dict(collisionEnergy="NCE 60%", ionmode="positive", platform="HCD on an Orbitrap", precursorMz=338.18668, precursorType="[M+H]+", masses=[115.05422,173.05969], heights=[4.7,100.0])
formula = C20H23N3O2
groups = amide; benzene ring; pyrrolidine; furan; pyrazole
smiles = CCc1ccc2occ(C(=O)N3CCCC3c3cn(C)nc3C)c2c1
name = 4-[1-(5-ethyl-1-benzofuran-3-carbonyl)pyrrolidin-2-yl]-1,3-dimethyl-1H-pyrazole
